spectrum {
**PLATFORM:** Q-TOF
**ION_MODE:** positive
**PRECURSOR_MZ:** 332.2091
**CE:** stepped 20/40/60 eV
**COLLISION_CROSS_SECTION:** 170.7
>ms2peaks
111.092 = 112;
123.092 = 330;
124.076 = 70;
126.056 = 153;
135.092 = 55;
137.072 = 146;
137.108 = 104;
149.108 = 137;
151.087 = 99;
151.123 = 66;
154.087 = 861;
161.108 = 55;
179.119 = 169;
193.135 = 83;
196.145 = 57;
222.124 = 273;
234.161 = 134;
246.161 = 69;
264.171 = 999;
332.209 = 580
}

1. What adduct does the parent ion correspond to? [M+H]+
2. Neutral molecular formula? C17H25N5O2
3. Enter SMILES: n1c(C)c(C2OCCC2NC(=O)CCCn2ccnc2)c(C)n1C
